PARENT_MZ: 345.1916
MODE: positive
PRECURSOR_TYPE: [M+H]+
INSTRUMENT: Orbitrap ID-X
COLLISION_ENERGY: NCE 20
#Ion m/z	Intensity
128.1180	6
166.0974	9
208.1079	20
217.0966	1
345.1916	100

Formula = C18H24N4O3
Name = N-(4-ethoxyphenyl)-6-oxo-2-(1-piperidinyl)-3,4,5,6-tetrahydro-4-pyrimidinecarboxamide
Smiles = CCOc1ccc(NC(=O)C2CC(=O)NC(N3CCCCC3)=N2)cc1
